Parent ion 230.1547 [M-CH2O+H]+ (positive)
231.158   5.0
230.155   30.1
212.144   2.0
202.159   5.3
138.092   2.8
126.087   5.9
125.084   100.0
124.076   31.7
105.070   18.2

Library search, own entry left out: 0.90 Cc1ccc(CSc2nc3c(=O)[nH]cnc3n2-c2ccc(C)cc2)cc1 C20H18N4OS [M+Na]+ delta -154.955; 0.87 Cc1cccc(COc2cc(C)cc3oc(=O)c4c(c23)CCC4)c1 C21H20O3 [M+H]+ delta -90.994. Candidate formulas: C13H22FNO3 (-1.5 ppm), C16H21NO2 (+2.9 ppm), C11H21F4NO (+8.0 ppm), C9H18FN7O (+8.9 ppm); 7 CHNOPSFCl formulas within 10 ppm. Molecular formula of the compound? C16H21NO2. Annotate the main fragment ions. 202.159 C14H20N+, 125.084 C7H11NO+, 124.076 C7H10NO+, 105.070 C8H9+. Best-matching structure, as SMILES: O=C(O)C1CCN(CC2CCCc3ccccc32)C1. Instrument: Bruker timsTOF Pro 2. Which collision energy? 20 eV. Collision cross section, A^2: 155.6.
